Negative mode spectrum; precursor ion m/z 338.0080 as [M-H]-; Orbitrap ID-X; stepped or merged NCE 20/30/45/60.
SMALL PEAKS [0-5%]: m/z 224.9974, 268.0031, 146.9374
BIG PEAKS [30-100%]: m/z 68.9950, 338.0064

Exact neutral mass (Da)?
339.0153
Formulas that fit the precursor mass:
C13H7F6NOS (+0.1 ppm), C10H15Cl2N5S2 (+2.0 ppm), C8H5F4N7O2S (-2.6 ppm); 59 CHNOPSFCl formulas within 5 ppm
Neutral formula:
C13H7F6NOS
Which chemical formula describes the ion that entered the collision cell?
C13H6F6NOS-
Name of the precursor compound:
2,2,2-trifluoro-N-{5-[2-(trifluoromethyl)phenyl]-2-thienyl}acetamide
Q: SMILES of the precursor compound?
O=C(Nc1ccc(-c2ccccc2C(F)(F)F)s1)C(F)(F)F
